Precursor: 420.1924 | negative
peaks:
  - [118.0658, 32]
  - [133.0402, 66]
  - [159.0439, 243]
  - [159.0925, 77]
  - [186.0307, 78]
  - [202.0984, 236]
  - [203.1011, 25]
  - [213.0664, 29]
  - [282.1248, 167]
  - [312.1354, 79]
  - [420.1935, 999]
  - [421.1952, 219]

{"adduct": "[M-H]-", "formula": "C24H27N3O4", "fragments": "282.1248 C16H16N3O2-, 202.0984 C11H12N3O-, 159.0439 C10H7O2-", "groups": "amide, benzene ring", "smiles": "C1COCCC1(OCc1ccccc1)C(=O)Nc1ccc(-c2nc(C(C)C)no2)cc1", "instrument": "Bruker timsTOF Pro 2", "collision_energy": "stepped 20/40/60 eV", "ccs": "216.5"}
